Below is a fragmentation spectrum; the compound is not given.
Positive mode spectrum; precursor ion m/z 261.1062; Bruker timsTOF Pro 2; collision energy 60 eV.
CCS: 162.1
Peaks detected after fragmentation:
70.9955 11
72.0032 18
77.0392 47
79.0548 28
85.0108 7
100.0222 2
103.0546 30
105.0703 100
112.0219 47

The [M+H]+ assignment implies a neutral mass of 261.1062 - 1.0073 = 260.0989 Da.
Taking C14H16N2OS from the 24 candidates at 10 ppm (+2.3 ppm error, RDBE 8).
Explained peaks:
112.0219 C5H6NS+, loss of C9H11NO
105.0703 C8H9+, loss of C6H8N2OS
103.0546 C8H7+, loss of C6H10N2OS
79.0548 C6H7+, loss of C8H10N2OS
77.0392 C6H5+, loss of C8H12N2OS; phenyl
Confirmed: Cc1ccc(CC(=O)NCc2nc(C)cs2)cc1 (C14H16N2OS).
